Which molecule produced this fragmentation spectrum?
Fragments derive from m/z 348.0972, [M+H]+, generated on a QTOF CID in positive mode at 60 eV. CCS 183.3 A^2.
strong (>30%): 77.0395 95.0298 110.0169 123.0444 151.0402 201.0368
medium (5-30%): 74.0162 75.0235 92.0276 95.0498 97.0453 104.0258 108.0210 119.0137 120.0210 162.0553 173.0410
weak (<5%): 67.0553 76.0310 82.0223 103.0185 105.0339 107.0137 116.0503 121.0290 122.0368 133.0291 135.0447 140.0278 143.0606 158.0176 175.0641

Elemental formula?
C14H13F4N3O3
Q: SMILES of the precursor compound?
COc1ccc(C(=O)Nc2cnn(CC(F)F)c2)cc1OC(F)F
